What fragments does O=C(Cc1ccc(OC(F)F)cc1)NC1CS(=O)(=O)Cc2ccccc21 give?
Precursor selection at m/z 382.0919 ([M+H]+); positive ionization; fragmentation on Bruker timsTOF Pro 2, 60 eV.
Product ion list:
(89.0385 0.05) = C7H5+,
(91.0546 0.05) = C7H7+,
(107.0497 1.00) = C7H7O+,
(115.0557 0.12),
(116.0502 0.04),
(117.0710 0.33),
(157.0463 0.25) = C8H7F2O+,
(223.0592 0.04)
